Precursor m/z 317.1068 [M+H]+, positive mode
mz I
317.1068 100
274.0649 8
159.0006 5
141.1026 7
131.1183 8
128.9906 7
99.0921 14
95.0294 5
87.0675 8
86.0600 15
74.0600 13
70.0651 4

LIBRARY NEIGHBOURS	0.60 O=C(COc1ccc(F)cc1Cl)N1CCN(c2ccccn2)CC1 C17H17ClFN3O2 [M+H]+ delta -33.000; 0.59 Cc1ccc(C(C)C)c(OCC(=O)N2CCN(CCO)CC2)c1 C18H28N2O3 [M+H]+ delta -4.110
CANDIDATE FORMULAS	C7H18ClFN8OS (-0.5 ppm), C14H18ClFN2O3 (+1.7 ppm), C10H20O11 (-3.3 ppm), C16H17N2O3P (+5.8 ppm); 59 CHNOPSFCl formulas within 10 ppm
FORMULA	C14H18ClFN2O3
PRECURSOR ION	C14H19ClFN2O3+
FRAGMENTS	274.0649 C12H14ClFNO3+, 141.1026 C7H13N2O+, 131.1183 C6H15N2O+, 128.9906 C6H3ClF+, 99.0921 C5H11N2+, 87.0675 C4H9NO+, 86.0600 C4H8NO+, 74.0600 C3H8NO+
RDBE	6
SMILES	O=C(COc1ccc(F)cc1Cl)N1CCN(CCO)CC1
INSTRUMENT	Bruker timsTOF Pro 2
COLLISION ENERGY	20/40/60 eV combined
CCS	172.3
